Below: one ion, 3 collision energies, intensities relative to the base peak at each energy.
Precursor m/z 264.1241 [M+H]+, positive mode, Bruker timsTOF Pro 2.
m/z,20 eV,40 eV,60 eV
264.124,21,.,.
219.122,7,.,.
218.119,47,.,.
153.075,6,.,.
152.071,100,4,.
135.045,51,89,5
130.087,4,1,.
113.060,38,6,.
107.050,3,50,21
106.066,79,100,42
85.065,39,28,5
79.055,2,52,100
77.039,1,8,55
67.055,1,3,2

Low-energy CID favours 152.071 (C8H10NO2+), whereas high-energy CID favours 79.055 (C6H7+).
1. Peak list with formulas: 218.119 C13H16NO2+; 152.071 C8H10NO2+; 135.045 C8H7O2+; 113.060 C6H9O2+; 107.050 C7H7O+; 106.066 C7H8N+; 85.065 C5H9O+; 79.055 C6H7+
2. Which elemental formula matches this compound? C14H17NO4
3. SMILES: O=C(NC(C(=O)O)c1ccccc1)C1CCCOC1
